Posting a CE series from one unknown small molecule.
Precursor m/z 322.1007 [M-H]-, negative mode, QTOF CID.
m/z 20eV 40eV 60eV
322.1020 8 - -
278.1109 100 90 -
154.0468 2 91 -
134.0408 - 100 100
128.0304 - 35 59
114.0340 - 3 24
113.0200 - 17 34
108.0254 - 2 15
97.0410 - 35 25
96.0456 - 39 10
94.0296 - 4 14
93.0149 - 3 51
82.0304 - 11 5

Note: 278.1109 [C14H14F2N3O-] is the top peak at low CE, replaced by 134.0408 [C8H5FN-] once the energy is high.
- Annotate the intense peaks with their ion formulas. 278.1109 C14H14F2N3O-, 154.0468 C8H6F2N-, 134.0408 C8H5FN-, 128.0304 C6H4F2N-, 114.0340 C8H4N-, 113.0200 C6H3F2-, 108.0254 C6H3FN-, 97.0410 C4H5N2O-
- Molecular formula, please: C15H15F2N3O3
- Any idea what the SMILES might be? C1CN(Cc2nc(C(=O)O)co2)CCN1c1cc(F)ccc1F
